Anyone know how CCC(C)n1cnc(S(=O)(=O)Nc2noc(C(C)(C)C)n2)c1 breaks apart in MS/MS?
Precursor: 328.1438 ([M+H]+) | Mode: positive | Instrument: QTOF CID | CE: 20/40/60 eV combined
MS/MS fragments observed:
MZ,Abundance [%],assignment
98.060,8,
114.996,7,C3H3N2OS+
130.992,54,C3H3N2O2S+
142.098,8,C6H12N3O+
187.054,100,C7H11N2O2S+
189.050,6,
271.144,21,
328.144,70,C13H22N5O3S+
